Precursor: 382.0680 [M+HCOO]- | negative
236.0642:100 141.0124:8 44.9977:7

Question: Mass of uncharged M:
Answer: 337.0697
Question: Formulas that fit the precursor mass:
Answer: C15H13F2N3O2S (+0.4 ppm), C17H17ClFNOS (-1.6 ppm), C10H16F5N3S2 (-2.3 ppm), C20H10F3NO (-4.9 ppm); 47 CHNOPSFCl formulas within 5 ppm
Question: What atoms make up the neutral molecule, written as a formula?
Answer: C15H13F2N3O2S
Question: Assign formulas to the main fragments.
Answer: 141.0124 C5H5N2OS-
Question: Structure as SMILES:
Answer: Cc1cc(=O)n2c(n1)SCC2CC(=O)Nc1ccc(F)c(F)c1
Question: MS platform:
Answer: Orbitrap ID-X
Question: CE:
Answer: 20% (normalized)
